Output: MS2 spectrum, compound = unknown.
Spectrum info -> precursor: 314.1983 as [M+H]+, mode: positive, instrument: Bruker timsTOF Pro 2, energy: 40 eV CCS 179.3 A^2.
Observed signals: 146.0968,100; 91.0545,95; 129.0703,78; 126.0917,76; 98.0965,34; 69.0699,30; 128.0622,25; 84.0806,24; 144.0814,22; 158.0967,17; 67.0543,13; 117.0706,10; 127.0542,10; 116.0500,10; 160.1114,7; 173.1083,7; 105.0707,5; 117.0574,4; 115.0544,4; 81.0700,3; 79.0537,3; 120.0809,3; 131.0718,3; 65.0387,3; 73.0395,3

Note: [M+H]+ assumed; M = 314.1983 - 1.0073 = 313.1910 Da.
Of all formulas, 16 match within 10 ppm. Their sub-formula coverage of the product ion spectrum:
C14H24FN5O2 -1.2 ppm, 76%
C17H23N5O +2.4 ppm, 99%
C15H28N3O2P -2.8 ppm, 74%
C16H27NO5 +6.7 ppm, 49%
C14H27N5OS -8.3 ppm, 70%
C17H23N5O (+2.4 ppm, RDBE 9) gives the best fit to the product ions.
Fragments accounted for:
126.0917 C7H12NO+, loss of C10H12N4
117.0706 C9H9+, loss of C8H15N5O
105.0707 C8H9+, loss of C9H15N5O
98.0965 C6H12N+, loss of C11H12N4O
91.0545 C7H7+, loss of C10H17N5O; benzyl/tropylium
84.0806 C5H10N+, loss of C12H14N4O
79.0537 C6H7+, loss of C11H17N5O
69.0699 C5H9+, loss of C12H15N5O
67.0543 C5H7+, loss of C12H17N5O
Formula C17H23N5O - structure O=C(Cn1nnnc1CCCc1ccccc1)NCC1CCC1.
